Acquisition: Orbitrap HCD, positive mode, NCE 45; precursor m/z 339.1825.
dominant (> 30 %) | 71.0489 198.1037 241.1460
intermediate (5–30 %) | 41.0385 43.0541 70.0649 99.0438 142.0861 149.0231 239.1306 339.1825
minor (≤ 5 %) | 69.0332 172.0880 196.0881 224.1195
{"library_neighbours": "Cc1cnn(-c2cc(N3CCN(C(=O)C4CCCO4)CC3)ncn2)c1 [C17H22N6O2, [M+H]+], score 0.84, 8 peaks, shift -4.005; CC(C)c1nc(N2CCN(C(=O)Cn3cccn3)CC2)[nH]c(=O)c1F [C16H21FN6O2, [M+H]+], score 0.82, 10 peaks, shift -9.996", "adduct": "[M+H]+", "formula": "C16H23FN4O3", "rdbe": "7", "smiles": "CC(C)c1nc(N2CCN(C(=O)C3CCOC3)CC2)[nH]c(=O)c1F"}
